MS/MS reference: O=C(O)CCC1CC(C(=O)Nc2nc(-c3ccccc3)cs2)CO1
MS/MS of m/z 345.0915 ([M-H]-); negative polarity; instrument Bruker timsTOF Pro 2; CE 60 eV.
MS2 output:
71.992:10 93.036:7[C6H5O-] 95.050:26[C6H7O-] 101.024:13[C4H5O3-] 109.041:44 113.061:10[C6H9O2-] 125.061:54[C7H9O2-] 133.013:58 141.043:4[C6H7NO3-] 141.047:13 143.063:7 143.072:8[C7H11O3-] 149.070:4 167.082:72 173.017:65[C9H5N2S-] 174.026:100[C9H6N2S-] 176.032:4 193.060:5 211.070:14 211.076:9
Ion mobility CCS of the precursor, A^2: 181.2
